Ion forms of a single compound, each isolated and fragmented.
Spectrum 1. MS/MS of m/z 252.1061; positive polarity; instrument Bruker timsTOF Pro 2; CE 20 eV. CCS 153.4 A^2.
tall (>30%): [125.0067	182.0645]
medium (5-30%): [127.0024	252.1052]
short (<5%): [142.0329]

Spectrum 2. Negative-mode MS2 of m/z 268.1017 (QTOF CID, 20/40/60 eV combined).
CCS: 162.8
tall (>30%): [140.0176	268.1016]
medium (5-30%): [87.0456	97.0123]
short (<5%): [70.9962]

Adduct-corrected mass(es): 269.1094 from 252.1061 as [M+H-H2O]+, 269.1090 from 268.1017 as [M-H]-.
Formula:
C13H19NO3S
What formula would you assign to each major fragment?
from the [M-H]- precursor, 140.0176 C6H6NOS-; 97.0123 C5H5S-; 87.0456 C4H7O2-
What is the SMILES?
Cc1ccsc1C(=O)NC(C)(C)C(C)(C)C(=O)O
